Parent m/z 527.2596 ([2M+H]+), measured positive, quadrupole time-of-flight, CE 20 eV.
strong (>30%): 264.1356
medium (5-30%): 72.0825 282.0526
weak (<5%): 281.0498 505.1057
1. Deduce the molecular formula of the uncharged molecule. C13H17N3O3
2. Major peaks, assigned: 264.1356 C13H18N3O3+; 72.0825 C4H10N+
3. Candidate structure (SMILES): CC(NC(=O)c1cncc(O)c1)C(=O)N1CCCC1
